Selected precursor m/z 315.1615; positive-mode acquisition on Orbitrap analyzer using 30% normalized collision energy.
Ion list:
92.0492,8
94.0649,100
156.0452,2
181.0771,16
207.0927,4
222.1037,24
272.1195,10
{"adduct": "[M+H]+", "formula": "C17H19FN4O", "groups": "amide; tertiary amine; pyridine; piperazine; aryl fluoride", "smiles": "Cc1nc(C(=O)N2CCN(Cc3cccnc3)CC2)ccc1F"}
